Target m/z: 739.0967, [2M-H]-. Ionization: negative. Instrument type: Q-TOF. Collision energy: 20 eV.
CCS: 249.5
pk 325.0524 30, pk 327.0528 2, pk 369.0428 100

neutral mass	370.0503
formula	C14H15ClN4O4S
precursor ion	C28H29Cl2N8O8S2-
